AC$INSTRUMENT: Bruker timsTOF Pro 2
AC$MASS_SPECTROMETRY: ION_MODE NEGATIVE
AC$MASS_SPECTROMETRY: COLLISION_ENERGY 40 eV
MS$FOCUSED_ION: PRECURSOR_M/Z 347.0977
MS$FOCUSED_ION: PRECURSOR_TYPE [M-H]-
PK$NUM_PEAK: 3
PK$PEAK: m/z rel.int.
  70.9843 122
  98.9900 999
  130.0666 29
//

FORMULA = C19H16N4OS
SMILES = C(Sc1nnc[nH]1)c1ccccc1C(=O)N(C)c1cccc(C#C)c1
NAME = N-(3-ethynylphenyl)-N-methyl-2-[(4H-1,2,4-triazol-3-ylsulfanyl)methyl]benzamide
